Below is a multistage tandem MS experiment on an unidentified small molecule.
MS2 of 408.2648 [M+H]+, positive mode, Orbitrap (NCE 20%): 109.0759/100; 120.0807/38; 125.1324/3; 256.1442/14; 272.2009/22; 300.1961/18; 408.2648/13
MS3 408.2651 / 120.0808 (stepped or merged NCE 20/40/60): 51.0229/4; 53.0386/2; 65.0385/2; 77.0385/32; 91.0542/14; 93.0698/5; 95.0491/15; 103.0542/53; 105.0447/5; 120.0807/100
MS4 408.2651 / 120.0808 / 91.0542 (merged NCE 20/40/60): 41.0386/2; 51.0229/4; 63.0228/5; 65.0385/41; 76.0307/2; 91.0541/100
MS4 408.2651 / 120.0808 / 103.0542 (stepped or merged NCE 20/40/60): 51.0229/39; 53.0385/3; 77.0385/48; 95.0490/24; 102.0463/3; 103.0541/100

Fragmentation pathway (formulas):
C25H34N3O2+, minus C17H24N2O2 gives C8H10N+, minus CH3N gives C7H7+
C25H34N3O2+, minus C17H24N2O2 gives C8H10N+, minus H3N gives C8H7+
{"formula": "C25H33N3O2", "class": "Carboxylic acids and derivatives", "smiles": "CC(C)C1CCC(C(=O)NC(Cc2ccccc2)C(=O)NCc2cccnc2)CC1"}
